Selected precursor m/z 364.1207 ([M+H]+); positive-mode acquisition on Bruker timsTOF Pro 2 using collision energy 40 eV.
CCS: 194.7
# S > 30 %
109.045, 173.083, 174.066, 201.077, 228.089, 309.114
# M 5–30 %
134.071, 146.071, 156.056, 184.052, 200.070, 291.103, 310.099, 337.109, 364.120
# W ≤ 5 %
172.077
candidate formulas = C19H14FN5O2 (+0.7 ppm), C12H27Cl2N3O3S (-4.4 ppm), C14H20F2N3O4P (-7.0 ppm), C10H21F3N5O2PS (+7.9 ppm), C16H15F6N3 (-9.9 ppm); 97 CHNOPSFCl formulas within 10 ppm
formula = C19H14FN5O2
precursor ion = C19H15FN5O2+
groups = amide, benzene ring, pyrazole, pyrimidine, aryl fluoride
smiles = O=C(Cc1ccccc1F)Nc1ccc(-n2ncc3c(=O)[nH]cnc32)cc1
